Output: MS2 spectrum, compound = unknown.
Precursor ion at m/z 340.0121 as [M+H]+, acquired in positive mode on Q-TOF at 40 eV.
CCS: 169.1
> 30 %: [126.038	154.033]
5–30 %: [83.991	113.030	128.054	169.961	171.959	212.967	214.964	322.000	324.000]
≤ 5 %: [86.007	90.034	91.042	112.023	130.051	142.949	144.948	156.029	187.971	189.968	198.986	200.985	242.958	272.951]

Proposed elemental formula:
C13H14BrN3OS
Write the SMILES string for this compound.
Cc1cnc(NC(=O)c2cnc(C(C)C)s2)c(Br)c1
What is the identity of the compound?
N-(3-bromo-5-methylpyridin-2-yl)-2-(propan-2-yl)-1,3-thiazole-5-carboxamide
